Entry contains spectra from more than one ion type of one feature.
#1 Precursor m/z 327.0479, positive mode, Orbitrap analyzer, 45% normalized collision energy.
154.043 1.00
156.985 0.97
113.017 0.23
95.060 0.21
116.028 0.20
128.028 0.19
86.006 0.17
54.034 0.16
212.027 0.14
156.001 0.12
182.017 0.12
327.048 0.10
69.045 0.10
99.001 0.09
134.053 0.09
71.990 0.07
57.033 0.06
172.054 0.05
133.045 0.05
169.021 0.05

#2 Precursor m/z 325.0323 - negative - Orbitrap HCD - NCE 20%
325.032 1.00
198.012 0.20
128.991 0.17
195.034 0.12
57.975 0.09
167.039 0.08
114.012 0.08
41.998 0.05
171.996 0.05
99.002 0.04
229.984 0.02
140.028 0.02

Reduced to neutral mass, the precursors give 326.0406 from 327.0479 as [M+H]+, 326.0396 from 325.0323 as [M-H]-.
formula	C13H12ClFN4OS
fragments	from the [M-H]- precursor, 195.034 C9H8ClN2O-; 128.991 C6H3ClF-; 41.998 CNO-
smiles	Cc1nnc(N2CC(NC(=O)c3cc(F)cc(Cl)c3)C2)s1
